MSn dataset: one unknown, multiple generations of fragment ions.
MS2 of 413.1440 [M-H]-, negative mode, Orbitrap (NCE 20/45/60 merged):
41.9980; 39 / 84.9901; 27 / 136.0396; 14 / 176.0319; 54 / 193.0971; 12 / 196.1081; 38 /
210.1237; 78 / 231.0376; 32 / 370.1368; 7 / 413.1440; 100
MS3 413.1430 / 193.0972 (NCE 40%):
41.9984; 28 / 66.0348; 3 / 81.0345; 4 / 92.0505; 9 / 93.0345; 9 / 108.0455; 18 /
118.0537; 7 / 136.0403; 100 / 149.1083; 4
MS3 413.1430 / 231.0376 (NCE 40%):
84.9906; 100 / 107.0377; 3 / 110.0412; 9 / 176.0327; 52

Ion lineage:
C18H20F3N4O4-, minus C8H7F3N2O2 gives C10H13N2O2-
{"formula": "C18H21F3N4O4", "smiles": "CCN1CCC2(CC1)NC(=O)N(CC(=O)Nc1ccc(OC(F)(F)F)cc1)C2=O"}
